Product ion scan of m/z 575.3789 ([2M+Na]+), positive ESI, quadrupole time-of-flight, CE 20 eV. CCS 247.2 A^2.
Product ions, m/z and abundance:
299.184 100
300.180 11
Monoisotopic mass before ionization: 276.1950
Elemental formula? C15H24N4O
Precursor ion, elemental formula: C30H48N8NaO2+
